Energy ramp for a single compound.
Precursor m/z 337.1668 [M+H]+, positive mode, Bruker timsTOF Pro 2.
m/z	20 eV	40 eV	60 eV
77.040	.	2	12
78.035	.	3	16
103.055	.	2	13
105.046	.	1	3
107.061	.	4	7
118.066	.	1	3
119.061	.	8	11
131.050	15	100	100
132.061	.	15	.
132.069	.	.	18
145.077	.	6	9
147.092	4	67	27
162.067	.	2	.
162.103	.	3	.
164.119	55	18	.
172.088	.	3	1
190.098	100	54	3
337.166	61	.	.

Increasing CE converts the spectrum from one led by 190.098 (C10H12N3O+) to one led by 131.050 (C9H7O+).
{"fragments": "190.098 C10H12N3O+, 164.119 C9H14N3+, 147.092 C9H11N2+, 132.069 C8H8N2+, 131.050 C9H7O+, 119.061 C7H7N2+, 103.055 C8H7+, 78.035 C5H4N+", "formula": "C19H20N4O2", "smiles": "O=C(NCc1cc2ccccc2o1)NC1CCN(c2ccccn2)C1"}
